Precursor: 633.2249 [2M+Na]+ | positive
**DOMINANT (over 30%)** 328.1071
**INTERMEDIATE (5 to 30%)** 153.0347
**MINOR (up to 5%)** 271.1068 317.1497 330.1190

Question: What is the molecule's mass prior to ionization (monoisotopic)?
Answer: 305.1176
Question: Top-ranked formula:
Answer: C15H16FN3O3
Question: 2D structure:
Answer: COc1ccc(C(=O)N2CCCC2c2noc(C)n2)c(F)c1
Question: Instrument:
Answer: Bruker timsTOF Pro 2
Question: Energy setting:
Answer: 40 eV
Question: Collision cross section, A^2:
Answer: 247.3
